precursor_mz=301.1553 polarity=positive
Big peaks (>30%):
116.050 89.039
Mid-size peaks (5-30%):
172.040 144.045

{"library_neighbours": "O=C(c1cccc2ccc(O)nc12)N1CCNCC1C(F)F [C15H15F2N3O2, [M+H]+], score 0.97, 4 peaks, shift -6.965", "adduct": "[M+H]+", "formula": "C17H20N2O3", "fragments": "172.040 C10H6NO2+; 144.045 C9H6NO+; 116.050 C8H6N+", "smiles": "COCC1(C)CCN(C(=O)c2cccc3ccc(O)nc23)C1", "instrument": "Bruker timsTOF Pro 2", "collision_energy": "60 eV", "ccs": "169.6"}
